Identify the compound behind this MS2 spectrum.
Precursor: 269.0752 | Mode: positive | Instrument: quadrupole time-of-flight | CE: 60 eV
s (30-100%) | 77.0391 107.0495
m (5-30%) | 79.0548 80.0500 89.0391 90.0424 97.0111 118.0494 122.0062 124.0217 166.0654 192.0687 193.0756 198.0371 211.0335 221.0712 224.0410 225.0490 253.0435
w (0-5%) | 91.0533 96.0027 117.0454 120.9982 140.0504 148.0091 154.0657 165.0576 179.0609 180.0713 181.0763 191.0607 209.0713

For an [M+H-CH3OH]+ ion, the uncharged species has mass 269.0752 + 31.0189 = 300.0941 Da.
Within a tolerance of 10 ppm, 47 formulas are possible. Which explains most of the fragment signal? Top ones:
C13H17FN2O3S -0.8 ppm, 83%
C7H18FN6O2PS +2.6 ppm, 90%
C16H16N2O2S +3.0 ppm, 90%
Tied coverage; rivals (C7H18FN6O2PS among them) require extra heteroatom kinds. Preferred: C16H16N2O2S, +3.0 ppm, RDBE 10.
Candidate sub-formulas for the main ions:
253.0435 C14H9N2OS+, loss of CH4
225.0490 C13H9N2S+, loss of C2H4O
124.0217 C6H6NS+, loss of C9H7NO
107.0495 C7H7O+, loss of C8H6N2S
89.0391 C7H5+, loss of C8H8N2OS
79.0548 C6H7+, loss of C9H6N2OS
77.0391 C6H5+, loss of C9H8N2OS; phenyl
Spectrum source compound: c1c(CC)sc(NC(=O)C(OC)c2ccccc2)c1C#N, C16H16N2O2S.
